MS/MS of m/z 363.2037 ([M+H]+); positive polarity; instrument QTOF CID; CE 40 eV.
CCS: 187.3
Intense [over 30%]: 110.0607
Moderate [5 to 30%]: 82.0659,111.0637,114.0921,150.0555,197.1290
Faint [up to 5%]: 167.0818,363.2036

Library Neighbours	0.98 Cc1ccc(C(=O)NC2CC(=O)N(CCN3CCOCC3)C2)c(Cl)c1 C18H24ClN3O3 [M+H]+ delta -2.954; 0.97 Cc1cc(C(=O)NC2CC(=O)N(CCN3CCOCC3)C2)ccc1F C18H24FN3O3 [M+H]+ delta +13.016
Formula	C18H26N4O4
Precursor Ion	C18H27N4O4+
Fragments	150.0555 C8H8NO2+; 110.0607 C6H8NO+; 82.0659 C5H8N+
Smiles	COc1nc(C)ccc1C(=O)NC1CC(=O)N(CCN2CCOCC2)C1
Name	2-methoxy-6-methyl-N-{1-[2-(morpholin-4-yl)ethyl]-5-oxopyrrolidin-3-yl}pyridine-3-carboxamide
